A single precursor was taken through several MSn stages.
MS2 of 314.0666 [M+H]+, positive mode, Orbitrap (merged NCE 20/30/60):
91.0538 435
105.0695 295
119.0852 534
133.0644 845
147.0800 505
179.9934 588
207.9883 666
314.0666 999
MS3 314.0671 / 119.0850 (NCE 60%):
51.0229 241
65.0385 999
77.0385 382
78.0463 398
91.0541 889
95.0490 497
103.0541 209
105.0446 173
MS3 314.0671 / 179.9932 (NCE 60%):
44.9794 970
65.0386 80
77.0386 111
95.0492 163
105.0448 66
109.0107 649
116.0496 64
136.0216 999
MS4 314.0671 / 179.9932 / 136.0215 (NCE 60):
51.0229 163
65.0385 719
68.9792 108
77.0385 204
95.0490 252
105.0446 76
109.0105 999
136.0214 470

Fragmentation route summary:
C17H16NOS2+, minus C8H5NOS2 gives C9H11+
C17H16NOS2+, minus C9H10O gives C8H6NS2+, minus CS gives C7H6NS+
Suggest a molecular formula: C17H15NOS2. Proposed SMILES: Cc1ccc(C(=O)CSc2nc3ccccc3s2)c(C)c1.
